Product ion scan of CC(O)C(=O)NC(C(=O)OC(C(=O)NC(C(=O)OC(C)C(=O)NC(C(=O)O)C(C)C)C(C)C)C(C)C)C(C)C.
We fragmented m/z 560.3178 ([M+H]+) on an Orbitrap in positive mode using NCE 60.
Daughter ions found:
55.054 78
72.080 999
144.102 747
172.097 25
172.133 39
